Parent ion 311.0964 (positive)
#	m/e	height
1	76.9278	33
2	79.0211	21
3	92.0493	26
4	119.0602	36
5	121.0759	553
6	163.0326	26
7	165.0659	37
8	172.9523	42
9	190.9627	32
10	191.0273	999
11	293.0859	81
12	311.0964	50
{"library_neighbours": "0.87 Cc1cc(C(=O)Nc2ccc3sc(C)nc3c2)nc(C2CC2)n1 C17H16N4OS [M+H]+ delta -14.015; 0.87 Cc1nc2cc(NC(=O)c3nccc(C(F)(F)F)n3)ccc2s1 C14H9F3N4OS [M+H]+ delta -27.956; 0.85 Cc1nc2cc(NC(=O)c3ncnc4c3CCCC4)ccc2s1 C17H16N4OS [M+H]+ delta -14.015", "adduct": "[M+H]+", "formula": "C16H14N4OS", "smiles": "Cc1nc2cc(NC(=O)c3cc4c(nn3)CCC4)ccc2s1", "instrument": "Orbitrap ID-X", "collision_energy": "NCE 45%"}
